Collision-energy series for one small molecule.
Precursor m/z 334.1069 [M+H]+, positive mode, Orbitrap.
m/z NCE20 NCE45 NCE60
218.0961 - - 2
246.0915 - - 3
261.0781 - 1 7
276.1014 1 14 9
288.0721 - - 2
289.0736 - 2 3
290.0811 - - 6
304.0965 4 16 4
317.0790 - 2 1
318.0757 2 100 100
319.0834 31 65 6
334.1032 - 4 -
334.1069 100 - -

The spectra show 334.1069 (C20H16NO4+) as the strongest signal at low energy, with 318.0757 (C19H12NO4+) taking its place at high energy.
{"fragments": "319.0834 C19H13NO4+, 318.0757 C19H12NO4+, 304.0965 C19H14NO3+, 276.1014 C18H14NO2+", "formula": "C20H15NO4", "smiles": "CN1Cc2c(ccc3c2OCO3)-c2ccc3cc4c(cc3c21)OCO4", "name": "Dihydrosanguinarine", "main_family": "Papaveraceae"}
